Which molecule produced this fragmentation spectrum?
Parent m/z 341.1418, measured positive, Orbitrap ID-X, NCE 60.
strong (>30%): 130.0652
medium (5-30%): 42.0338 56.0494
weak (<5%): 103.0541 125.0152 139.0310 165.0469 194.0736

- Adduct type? [M+H]+
- Give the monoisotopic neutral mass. 340.1342
- What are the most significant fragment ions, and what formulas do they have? 130.0652 C9H8N+; 56.0494 C3H6N+; 42.0338 C2H4N+
- Neutral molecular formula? C20H21ClN2O
- What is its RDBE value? 11
- Connectivity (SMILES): [nH]1cc(CN2CCC(O)(c3ccc(Cl)cc3)CC2)c2ccccc12
